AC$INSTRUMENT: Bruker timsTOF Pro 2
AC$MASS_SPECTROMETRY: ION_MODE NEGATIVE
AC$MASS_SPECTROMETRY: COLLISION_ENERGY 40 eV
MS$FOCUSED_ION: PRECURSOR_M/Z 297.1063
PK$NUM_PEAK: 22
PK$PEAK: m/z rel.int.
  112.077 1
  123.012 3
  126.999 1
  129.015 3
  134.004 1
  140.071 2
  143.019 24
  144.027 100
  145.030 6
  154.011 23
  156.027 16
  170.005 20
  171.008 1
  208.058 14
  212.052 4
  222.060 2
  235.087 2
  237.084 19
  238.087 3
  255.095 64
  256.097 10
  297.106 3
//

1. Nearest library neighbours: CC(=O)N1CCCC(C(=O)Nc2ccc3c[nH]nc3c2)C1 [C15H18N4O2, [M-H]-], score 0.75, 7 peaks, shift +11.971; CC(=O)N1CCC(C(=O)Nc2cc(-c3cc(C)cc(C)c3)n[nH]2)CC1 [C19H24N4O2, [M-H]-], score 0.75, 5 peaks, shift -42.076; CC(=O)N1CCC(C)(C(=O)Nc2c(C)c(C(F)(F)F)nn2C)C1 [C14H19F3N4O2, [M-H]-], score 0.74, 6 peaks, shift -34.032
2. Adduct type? [M-H]-
3. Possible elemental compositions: C14H16F2N2O3 (+2.3 ppm), C12H18F4N2S (+3.0 ppm), C8H17F2N6O2P (+5.7 ppm), C15H23O2PS (-6.9 ppm), C7H19FN8S2 (-7.5 ppm); 38 CHNOPSFCl formulas within 10 ppm
4. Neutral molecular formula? C14H16F2N2O3
5. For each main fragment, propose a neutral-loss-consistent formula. 255.095 C12H13F2N2O2-; 144.027 C6H4F2NO-; 143.019 C6H3F2NO-
6. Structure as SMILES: CC(=O)N1CCC(C)(C(=O)Nc2cc(F)cc(F)c2O)C1
